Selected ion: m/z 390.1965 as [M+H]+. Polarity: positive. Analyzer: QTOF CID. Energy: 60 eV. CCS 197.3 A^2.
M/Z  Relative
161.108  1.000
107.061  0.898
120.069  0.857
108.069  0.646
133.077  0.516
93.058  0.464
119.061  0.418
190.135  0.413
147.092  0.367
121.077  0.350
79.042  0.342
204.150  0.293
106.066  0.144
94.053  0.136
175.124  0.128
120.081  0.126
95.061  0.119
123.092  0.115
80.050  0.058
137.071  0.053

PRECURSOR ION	C19H28N5O2S+
FRAGMENTS	161.108 C10H13N2+; 133.077 C8H9N2+; 120.069 C7H8N2+; 108.069 C6H8N2+; 107.061 C6H7N2+
FORMULA	C19H27N5O2S
SMILES	CN(C)c1ccc(S(=O)(=O)N(C)CC2CCN(c3ccncc3)CC2)cn1
